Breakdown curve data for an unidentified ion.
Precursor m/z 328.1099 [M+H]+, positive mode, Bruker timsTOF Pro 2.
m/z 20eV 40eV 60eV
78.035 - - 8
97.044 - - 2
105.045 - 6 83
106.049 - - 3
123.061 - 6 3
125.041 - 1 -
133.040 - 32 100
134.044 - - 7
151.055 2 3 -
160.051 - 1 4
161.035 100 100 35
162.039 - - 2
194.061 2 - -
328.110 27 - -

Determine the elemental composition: C17H14FN3O3
Candidate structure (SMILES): O=C(c1ccc2[nH]c(=O)[nH]c2c1)N1CCOc2cccc(F)c2C1
What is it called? 5-(6-fluoro-2,3,4,5-tetrahydro-1,4-benzoxazepine-4-carbonyl)-2,3-dihydro-1H-1,3-benzodiazol-2-one
